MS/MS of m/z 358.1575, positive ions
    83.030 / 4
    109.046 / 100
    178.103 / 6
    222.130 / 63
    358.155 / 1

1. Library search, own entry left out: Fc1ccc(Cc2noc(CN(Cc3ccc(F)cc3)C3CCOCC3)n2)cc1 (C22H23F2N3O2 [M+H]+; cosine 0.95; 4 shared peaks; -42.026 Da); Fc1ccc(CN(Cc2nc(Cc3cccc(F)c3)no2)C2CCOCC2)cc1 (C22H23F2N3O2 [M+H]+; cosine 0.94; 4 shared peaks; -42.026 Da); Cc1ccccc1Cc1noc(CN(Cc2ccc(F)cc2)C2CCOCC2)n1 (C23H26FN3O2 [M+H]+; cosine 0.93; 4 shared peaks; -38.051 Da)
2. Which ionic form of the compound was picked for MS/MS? [M+H]+
3. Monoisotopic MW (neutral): 357.1489
4. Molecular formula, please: C19H20FN3O3
5. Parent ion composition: C19H21FN3O3+
6. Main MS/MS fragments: 222.130 C13H17FNO+; 178.103 C11H13FN+; 109.046 C7H6F+
7. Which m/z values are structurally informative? 109.046 = fluorobenzyl
8. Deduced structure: Fc1ccc(CN(Cc2nc(-c3ccoc3)no2)C2CCOCC2)cc1
9. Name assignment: N-[(4-fluorophenyl)methyl]-N-{[3-(furan-3-yl)-1,2,4-oxadiazol-5-yl]methyl}oxan-4-amine
10. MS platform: Bruker timsTOF Pro 2
11. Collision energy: 20/40/60 eV combined
12. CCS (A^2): 184.8
